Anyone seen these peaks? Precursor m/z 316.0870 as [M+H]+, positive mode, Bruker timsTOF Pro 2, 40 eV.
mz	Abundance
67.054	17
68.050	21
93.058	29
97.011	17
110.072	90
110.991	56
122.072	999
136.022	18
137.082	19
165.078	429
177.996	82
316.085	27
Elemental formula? C14H13N5O2S
Write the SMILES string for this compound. O=C(NCc1nnc2n1CCC2)c1cc(-c2cccs2)on1
